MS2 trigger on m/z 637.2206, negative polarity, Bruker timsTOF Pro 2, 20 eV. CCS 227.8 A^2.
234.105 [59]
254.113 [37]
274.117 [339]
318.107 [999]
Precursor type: [2M-H]-
Suggest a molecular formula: C13H16F3N3O3
Write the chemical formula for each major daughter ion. 318.107 C13H15F3N3O3-; 274.117 C12H15F3N3O-; 234.105 C12H13FN3O-
Tentative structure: CCCn1cc(C(=O)N2CCC(C(=O)O)(C(F)(F)F)C2)cn1
